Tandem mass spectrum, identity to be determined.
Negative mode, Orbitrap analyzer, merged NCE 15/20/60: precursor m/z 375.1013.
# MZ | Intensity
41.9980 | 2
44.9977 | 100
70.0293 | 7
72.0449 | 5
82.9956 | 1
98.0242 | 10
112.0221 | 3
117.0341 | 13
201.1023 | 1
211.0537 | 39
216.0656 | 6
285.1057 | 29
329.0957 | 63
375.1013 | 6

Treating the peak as [M+HCOO]- leaves a neutral of 375.1013 - 44.9982 = 330.1031 Da.
Candidate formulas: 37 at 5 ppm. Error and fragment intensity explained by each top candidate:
C17H18N2O3S -2.2 ppm, 100%
C8H20FN6O3PS -2.5 ppm, 95%
C15H12F2N6O -2.9 ppm, 88%
C10H18N8OS2 -4.2 ppm, 87%
Formula C17H18N2O3S matches the most product ion signal (-2.2 ppm, 10 rings plus double bonds).
Observed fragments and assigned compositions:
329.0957 C17H17N2O3S-, loss of formic acid from the adduct (CH2O2)
285.1057 C16H17N2OS-, loss of C2H2O4
216.0656 C12H10NO3-, loss of C6H9NO2S
211.0537 C9H11N2O2S-, loss of C9H8O3
117.0341 C8H5O-, loss of C10H14N2O4S
112.0221 C5H6NS-, loss of C13H13NO5
98.0242 C4H4NO2-, loss of C14H15NO3S
72.0449 C3H6NO-, loss of C15H13NO4S
70.0293 C3H4NO-, loss of C15H15NO4S
The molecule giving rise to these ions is CC(O)(CNC(=O)NCc1cccs1)c1cc2ccccc2o1 (C17H18N2O3S).
